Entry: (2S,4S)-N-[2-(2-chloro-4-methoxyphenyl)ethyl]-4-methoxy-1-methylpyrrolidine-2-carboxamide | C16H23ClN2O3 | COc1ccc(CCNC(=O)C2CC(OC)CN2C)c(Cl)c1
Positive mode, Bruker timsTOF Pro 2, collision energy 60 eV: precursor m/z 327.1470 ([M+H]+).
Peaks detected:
67.0425[7] / 80.0504[3] / 82.0660[100] / 114.0920[8] / 127.0128[8]
